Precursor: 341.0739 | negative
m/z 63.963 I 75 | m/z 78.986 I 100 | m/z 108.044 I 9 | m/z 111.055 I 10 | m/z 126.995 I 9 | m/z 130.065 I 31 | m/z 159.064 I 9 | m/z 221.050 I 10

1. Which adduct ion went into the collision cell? [M-H]-
2. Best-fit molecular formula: C15H19ClN2O3S
3. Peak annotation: 221.050 C11H10ClN2O-, 130.065 C9H8N-, 111.055 C5H7N2O-, 108.044 C6H6NO-, 78.986 CH3O2S-, 63.963 O2S-
4. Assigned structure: O=C(CN1CCS(=O)(=O)CC1)NC1(c2cccc(Cl)c2)CC1
5. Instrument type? Bruker timsTOF Pro 2
6. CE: 60 eV
7. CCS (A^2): 177.7
